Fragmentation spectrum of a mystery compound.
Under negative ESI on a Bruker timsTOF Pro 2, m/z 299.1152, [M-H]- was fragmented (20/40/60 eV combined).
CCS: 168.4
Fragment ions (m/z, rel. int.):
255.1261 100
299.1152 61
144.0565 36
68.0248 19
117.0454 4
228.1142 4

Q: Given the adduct [M-H]-, what is the neutral mass? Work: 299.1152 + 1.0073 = 300.1225 Da.
There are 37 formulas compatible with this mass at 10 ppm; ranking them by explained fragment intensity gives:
C15H16N4O3 +0.8 ppm, 100%
C12H17FN4O4 -3.0 ppm, 100%
C9H17N8O2P +4.2 ppm, 100%
Fragment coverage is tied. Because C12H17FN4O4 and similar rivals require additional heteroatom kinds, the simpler C15H16N4O3 is chosen (+0.8 ppm; RDBE 10).
Which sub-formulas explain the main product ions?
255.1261 C14H15N4O-, loss of carbon dioxide (CO2)
228.1142 C13H14N3O-, loss of C2HNO2
144.0565 C8H6N3-, loss of C7H9NO3
68.0248 C2H2N3-, loss of C13H13NO3
Likely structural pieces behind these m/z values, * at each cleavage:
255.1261 *C1CCCN(C(=O)c2cccc(-n3cncn3)c2)C1
144.0565 *c1cccc(-n2cncn2)c1
68.0248 *n1cncn1
Record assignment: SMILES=O=C(O)C1CCCN(C(=O)c2cccc(-n3cncn3)c2)C1; formula=C15H16N4O3
